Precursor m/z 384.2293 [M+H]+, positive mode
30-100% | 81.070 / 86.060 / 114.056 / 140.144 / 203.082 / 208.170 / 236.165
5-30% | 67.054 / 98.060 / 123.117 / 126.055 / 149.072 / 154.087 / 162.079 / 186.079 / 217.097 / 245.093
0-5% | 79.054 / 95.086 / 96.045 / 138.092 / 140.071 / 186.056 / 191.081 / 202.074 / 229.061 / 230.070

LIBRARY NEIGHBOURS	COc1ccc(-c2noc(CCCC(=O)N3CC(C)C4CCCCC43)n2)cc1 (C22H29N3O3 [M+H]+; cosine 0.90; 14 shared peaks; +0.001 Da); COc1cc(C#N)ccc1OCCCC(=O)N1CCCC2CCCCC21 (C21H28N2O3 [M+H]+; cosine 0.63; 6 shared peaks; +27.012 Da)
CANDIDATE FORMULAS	C22H29N3O3 (+3.0 ppm), C20H26FN7 (-3.5 ppm), C12H27F2N9O3 (+4.0 ppm), C22H32ClF2N (+7.5 ppm); 46 CHNOPSFCl formulas within 10 ppm
FORMULA	C22H29N3O3
FRAGMENTS	208.170 C13H22NO+, 203.082 C11H11N2O2+, 140.144 C9H18N+, 86.060 C4H8NO+, 81.070 C6H9+
SMILES	COc1ccc(-c2noc(CCCC(=O)N3CCCC4CCCCC43)n2)cc1
INSTRUMENT	Bruker timsTOF Pro 2
COLLISION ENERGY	40 eV
CCS	197.5
